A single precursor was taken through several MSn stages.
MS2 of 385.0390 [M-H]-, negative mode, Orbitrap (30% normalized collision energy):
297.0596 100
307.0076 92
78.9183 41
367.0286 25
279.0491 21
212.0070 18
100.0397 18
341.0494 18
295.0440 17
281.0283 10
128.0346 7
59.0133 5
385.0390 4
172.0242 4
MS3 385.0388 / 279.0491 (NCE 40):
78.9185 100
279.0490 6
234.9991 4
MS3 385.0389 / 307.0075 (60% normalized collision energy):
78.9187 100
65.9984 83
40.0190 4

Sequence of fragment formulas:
C15H18BrN2O5-, minus C2H2O5 gives C13H16BrN2-
C15H18BrN2O5-, minus C2H6O3 gives C13H12BrN2O2-
Formula	C15H19BrN2O5
Class	Organic acids and derivatives > Carboxylic acids and derivatives > Amino acids, peptides, and analogues
Name	Mebrofenin
Smiles	Cc1cc(C)c(NC(=O)CN(CC(=O)O)CC(=O)O)c(C)c1Br
